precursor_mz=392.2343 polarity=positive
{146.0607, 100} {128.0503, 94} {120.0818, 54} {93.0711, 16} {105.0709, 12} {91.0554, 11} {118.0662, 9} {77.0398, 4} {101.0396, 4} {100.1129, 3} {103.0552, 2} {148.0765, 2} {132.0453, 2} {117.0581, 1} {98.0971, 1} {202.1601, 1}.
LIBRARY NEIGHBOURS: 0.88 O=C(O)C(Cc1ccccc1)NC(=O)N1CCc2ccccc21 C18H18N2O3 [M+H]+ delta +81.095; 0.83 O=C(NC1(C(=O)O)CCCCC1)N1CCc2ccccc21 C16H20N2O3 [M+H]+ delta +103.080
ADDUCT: [M+H]+
NEUTRAL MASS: 391.2260
CANDIDATE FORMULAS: C24H29N3O2 (+2.7 ppm), C15H32F3N3O5 (-6.1 ppm), C21H30F5N (-7.2 ppm), C18H34ClN3O4 (+8.3 ppm), C16H28F3N7O (-9.5 ppm); 44 CHNOPSFCl formulas within 10 ppm
FORMULA: C24H29N3O2
DIAGNOSTIC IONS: 91.0554 = benzyl/tropylium; 77.0398 = phenyl
RDBE: 12
NAME: N-({2-[(4-methylpiperidin-1-yl)methyl]phenyl}methyl)-2-oxo-1,2,3,4-tetrahydroquinoline-4-carboxamide
SMILES: c1cccc(CNC(=O)C2CC(=O)Nc3ccccc32)c1CN1CCC(C)CC1
INSTRUMENT: Bruker timsTOF Pro 2
COLLISION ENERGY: 60 eV
CCS: 187.9
